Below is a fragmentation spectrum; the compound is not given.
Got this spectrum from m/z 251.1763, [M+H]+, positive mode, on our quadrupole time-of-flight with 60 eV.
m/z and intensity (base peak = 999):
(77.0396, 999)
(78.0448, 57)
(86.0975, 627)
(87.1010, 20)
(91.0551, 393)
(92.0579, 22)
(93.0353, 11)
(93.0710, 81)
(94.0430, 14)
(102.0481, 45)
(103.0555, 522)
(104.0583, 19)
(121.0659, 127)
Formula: C14H22N2O2
Smiles: CCN(CC)CC(=O)NC(C)c1cccc(O)c1
